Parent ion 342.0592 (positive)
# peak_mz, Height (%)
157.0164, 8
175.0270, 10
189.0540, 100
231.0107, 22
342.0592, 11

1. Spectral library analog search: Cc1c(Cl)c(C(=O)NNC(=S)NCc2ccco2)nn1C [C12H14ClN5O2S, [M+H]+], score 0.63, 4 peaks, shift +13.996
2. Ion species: [M+H]+
3. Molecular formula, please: C13H13ClFN5OS
4. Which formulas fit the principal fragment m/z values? 231.0107 C7H8ClN4OS+; 189.0540 C6H10ClN4O+; 157.0164 C6H6ClN2O+
5. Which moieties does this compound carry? amide, aniline nitrogen, benzene ring, pyrazole, aryl fluoride, aryl chloride
6. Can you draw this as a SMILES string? C(=O)(NNC(=S)Nc1ccc(F)cc1)c1nn(C)c(C)c1Cl
7. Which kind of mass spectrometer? Orbitrap ID-X
8. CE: 15% (normalized)
